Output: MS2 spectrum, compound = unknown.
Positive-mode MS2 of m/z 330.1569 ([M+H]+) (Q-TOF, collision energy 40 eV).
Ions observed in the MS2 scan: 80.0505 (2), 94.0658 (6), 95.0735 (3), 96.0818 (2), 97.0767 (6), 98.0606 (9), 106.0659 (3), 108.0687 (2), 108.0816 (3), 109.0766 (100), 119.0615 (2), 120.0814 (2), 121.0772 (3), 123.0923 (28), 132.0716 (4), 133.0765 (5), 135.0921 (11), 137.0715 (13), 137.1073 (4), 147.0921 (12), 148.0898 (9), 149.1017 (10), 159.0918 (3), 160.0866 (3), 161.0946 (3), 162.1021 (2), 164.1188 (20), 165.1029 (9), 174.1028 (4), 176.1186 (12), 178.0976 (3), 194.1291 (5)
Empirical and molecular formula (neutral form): C16H19N5O3. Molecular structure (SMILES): Cc1nn(C)cc1C1OCCC1NCc1nc(-c2ccco2)no1.
